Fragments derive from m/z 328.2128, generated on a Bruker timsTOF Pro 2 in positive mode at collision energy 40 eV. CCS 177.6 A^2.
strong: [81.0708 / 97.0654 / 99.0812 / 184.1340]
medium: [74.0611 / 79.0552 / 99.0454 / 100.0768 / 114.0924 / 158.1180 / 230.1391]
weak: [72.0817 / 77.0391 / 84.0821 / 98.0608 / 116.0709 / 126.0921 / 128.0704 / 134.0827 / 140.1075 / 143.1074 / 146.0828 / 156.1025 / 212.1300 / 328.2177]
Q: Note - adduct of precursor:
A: [M+H]+
Q: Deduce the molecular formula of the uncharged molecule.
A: C17H29NO5
Q: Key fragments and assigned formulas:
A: 184.1340 C10H18NO2+; 99.0812 C6H11O+; 97.0654 C6H9O+; 81.0708 C6H9+; 79.0552 C6H7+
Q: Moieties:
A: amide, morpholine
Q: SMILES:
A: CC(OCC1CCCCO1)C(=O)N1CCOC2(CCCOC2)C1
